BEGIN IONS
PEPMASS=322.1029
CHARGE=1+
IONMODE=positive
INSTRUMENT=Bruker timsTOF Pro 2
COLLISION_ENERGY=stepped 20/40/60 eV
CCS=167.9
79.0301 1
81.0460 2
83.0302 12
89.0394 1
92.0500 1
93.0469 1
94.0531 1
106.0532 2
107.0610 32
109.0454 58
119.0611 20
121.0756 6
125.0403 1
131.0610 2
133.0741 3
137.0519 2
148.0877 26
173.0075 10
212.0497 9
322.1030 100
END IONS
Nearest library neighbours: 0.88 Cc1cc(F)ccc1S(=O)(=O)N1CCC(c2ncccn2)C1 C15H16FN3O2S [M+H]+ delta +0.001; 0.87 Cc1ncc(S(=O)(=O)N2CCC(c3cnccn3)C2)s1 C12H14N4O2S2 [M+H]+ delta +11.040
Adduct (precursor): [M+H]+
Provide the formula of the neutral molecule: C15H16FN3O2S
Which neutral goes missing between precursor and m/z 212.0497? C7H7F
Equivalents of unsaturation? 9
Deduced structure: Cc1cc(F)ccc1S(=O)(=O)N1CCC(c2cnccn2)C1
